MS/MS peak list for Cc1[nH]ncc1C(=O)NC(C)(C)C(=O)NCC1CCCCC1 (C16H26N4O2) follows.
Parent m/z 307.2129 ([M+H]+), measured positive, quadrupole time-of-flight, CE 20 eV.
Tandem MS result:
97.102  2 "C7H13+"
109.040  20 "C5H5N2O+"
114.128  14 "C7H16N+"
166.098  100 "C8H12N3O+"
194.093  61 "C9H12N3O2+"
199.181  8 "C11H23N2O+"
307.213  64 "C16H27N4O2+"
Collision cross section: 193.0
